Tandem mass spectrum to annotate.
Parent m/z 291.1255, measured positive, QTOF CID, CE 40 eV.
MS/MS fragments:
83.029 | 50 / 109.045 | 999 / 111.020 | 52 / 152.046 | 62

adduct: [M+H]+
formula: C14H15FN4O2
smiles: COc1cc(NC(=O)N(C)Cc2ccc(F)cc2)ncn1
name: 1-[(4-fluorophenyl)methyl]-3-(6-methoxypyrimidin-4-yl)-1-methylurea
